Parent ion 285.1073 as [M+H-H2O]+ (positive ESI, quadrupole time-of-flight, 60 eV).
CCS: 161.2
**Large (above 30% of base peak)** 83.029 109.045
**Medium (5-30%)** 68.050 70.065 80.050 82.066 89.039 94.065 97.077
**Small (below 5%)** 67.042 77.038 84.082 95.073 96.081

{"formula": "C13H19FN2O3S", "smiles": "Cc1cc(F)ccc1S(=O)(=O)N1CCC(O)(CN)CC1"}
